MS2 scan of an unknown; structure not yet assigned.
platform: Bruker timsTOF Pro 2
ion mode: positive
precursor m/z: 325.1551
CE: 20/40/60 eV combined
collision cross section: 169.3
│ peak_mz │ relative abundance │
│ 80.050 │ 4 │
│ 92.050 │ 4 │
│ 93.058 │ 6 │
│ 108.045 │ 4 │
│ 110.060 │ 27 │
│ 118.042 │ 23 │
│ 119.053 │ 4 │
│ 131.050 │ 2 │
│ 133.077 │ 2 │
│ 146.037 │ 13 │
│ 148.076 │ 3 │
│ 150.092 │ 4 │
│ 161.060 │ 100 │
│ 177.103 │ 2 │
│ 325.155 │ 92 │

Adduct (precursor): [M+H]+. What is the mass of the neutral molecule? 324.1474. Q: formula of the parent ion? C19H21N2O3+. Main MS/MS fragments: 161.060 C10H9O2+; 150.092 C9H12NO+; 146.037 C9H6O2+; 118.042 C8H6O+; 110.060 C6H8NO+; 108.045 C6H6NO+; 93.058 C6H7N+; 92.050 C6H6N+. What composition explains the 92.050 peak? C6H6N+. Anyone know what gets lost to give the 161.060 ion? C9H12N2O. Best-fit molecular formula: C19H20N2O3. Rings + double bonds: 11. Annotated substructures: methoxy; secondary amine; benzene ring; pyridine; furan. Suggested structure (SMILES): COc1ccc2oc(CNC3CCOC3c3cccnc3)cc2c1.
